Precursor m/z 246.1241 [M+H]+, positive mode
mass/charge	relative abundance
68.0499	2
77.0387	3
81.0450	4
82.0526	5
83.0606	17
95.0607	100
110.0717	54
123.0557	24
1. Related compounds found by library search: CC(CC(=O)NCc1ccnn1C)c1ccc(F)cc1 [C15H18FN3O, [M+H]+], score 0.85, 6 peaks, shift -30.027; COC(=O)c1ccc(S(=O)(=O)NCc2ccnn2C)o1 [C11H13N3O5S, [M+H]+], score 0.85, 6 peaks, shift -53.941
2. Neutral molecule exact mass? 245.1164
3. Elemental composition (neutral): C13H15N3O2
4. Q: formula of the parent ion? C13H16N3O2+
5. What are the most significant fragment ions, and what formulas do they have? 123.0557 C6H7N2O+, 110.0717 C5H8N3+, 95.0607 C5H7N2+, 83.0606 C4H7N2+, 82.0526 C4H6N2+
6. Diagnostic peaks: 77.0387 = phenyl
7. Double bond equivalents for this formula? 8
8. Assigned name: N-[(1-methyl-1H-pyrazol-5-yl)methyl]-2-phenoxyacetamide
9. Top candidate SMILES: n1(C)nccc1CNC(=O)COc1ccccc1
10. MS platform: Bruker timsTOF Pro 2
11. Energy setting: 40 eV
12. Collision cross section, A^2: 159.5
